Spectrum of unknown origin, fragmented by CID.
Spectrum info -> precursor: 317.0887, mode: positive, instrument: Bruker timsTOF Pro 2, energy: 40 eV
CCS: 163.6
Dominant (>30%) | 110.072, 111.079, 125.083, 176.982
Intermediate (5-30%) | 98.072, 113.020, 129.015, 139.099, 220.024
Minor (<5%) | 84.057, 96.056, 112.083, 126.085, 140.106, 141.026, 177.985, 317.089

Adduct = [M+H]+
Formula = C12H14F2N4O2S
Groups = sulfonamide; benzene ring; aryl fluoride
Name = N-[(4,5-dimethyl-4H-1,2,4-triazol-3-yl)methyl]-2,6-difluoro-N-methylbenzene-1-sulfonamide
Smiles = Cc1nnc(CN(C)S(=O)(=O)c2c(F)cccc2F)n1C
